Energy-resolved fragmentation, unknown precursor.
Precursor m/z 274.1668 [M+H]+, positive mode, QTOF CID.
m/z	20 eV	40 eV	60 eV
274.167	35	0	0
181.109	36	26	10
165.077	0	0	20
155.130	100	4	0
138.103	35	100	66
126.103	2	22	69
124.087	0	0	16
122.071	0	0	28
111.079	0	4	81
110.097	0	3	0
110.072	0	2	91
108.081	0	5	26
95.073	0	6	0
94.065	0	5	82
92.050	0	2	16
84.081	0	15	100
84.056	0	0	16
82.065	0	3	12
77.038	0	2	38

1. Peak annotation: 181.109 C8H13N4O+, 165.077 C7H9N4O+, 155.130 C7H15N4+, 138.103 C7H12N3+, 126.103 C6H12N3+, 124.087 C6H10N3+, 122.071 C6H8N3+, 110.072 C5H8N3+
2. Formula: C14H19N5O
3. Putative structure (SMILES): C(NC(=O)Nc1ccccc1)c1nnc(C(C)C)n1C
